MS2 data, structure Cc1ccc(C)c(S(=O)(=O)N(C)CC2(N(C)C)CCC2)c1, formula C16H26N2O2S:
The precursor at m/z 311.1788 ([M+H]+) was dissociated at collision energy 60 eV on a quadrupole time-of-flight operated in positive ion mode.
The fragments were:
STRONG (>30%)	77.0386	79.0543	84.0809	103.0546	105.0701
MEDIUM (5-30%)	70.0651	82.0653	91.0544	96.0809	98.0966	112.1129
WEAK (<5%)	68.0495	71.0727	80.0493	81.0578
